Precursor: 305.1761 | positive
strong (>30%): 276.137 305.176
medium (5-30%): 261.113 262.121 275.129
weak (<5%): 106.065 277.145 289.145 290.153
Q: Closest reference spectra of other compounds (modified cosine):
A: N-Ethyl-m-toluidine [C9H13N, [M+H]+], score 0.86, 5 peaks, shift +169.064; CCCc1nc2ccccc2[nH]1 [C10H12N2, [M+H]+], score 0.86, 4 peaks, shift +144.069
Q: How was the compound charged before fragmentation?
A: [M+H]+
Q: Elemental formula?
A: C19H20N4
Q: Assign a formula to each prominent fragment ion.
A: 289.145 C18H17N4+; 276.137 C17H16N4+; 275.129 C17H15N4+; 262.121 C16H14N4+; 261.113 C16H13N4+
Q: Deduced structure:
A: CCCc1nc2c(C)cc(-c3nc4ccccc4n3C)cc2[nH]1
Q: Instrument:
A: Orbitrap ID-X
Q: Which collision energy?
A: NCE 60%
